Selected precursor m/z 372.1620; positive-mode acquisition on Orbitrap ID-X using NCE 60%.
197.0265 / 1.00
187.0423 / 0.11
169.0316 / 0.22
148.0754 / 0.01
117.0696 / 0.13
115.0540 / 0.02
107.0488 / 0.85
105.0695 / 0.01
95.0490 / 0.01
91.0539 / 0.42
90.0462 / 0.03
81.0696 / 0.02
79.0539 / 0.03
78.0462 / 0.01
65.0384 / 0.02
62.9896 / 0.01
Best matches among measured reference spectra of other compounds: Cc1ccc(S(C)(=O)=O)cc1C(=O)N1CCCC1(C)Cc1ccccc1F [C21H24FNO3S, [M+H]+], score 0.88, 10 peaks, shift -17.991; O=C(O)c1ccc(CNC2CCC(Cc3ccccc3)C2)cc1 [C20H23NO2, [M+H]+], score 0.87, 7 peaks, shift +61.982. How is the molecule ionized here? [M+H]+. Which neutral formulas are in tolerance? C13H29N3O5S2 (-0.4 ppm), C21H25NO3S (-2.1 ppm), C14H25N7OS2 (-4.0 ppm), C13H24ClF6N3 (-4.2 ppm); 38 CHNOPSFCl formulas within 5 ppm. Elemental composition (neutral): C21H25NO3S. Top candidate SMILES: Cc1ccc(S(C)(=O)=O)cc1C(=O)N1CCCCC1Cc1ccccc1.
